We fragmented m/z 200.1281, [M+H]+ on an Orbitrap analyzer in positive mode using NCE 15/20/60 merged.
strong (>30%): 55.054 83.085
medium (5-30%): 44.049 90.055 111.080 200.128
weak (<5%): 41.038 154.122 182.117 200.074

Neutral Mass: 199.1208
Formula: C10H17NO3
Rdbe: 3
Smiles: CC(NC(=O)C1CCCCC1)C(=O)O
